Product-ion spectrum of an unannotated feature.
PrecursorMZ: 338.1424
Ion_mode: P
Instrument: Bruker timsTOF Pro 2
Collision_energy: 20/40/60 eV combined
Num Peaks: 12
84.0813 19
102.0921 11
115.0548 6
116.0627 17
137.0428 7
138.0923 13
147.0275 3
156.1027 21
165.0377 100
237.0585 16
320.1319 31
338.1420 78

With [M+H]+ as the ion type, we get M = 338.1424 - 1.0073 = 337.1351.
10 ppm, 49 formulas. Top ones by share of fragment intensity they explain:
C17H23NO4S +1.0 ppm, 100%
C12H18F3N5O3 -3.1 ppm, 75%
C11H24N5O3PS +4.1 ppm, 96%
C14H21F2NO6 +4.2 ppm, 86%
C10H20FN7O3S +5.6 ppm, 96%
The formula C17H23NO4S best accounts for the observed fragments, at +1.0 ppm and RDBE 7.
With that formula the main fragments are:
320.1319 C17H22NO3S+, loss of water (H2O)
165.0377 C9H9OS+, loss of C8H15NO3
156.1027 C8H14NO2+, loss of C9H10O2S
116.0627 C9H8+, loss of C8H16NO4S
84.0813 C5H10N+, loss of C12H14O4S; tetrahydropyridinium (piperidine type)
Fragment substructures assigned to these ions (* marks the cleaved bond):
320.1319 *C1CCN(C(=O)CCS(=O)(=O)c2ccc3c(c2)CCC3)CC1
156.1027 *CCC(=O)N1CCC(O)CC1
116.0627 *c1ccc2c(c1)CCC2
84.0813 *C1CCN(*)CC1
The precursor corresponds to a C17H23NO4S species with structure O=C(CCS(=O)(=O)c1ccc2c(c1)CCC2)N1CCC(O)CC1.
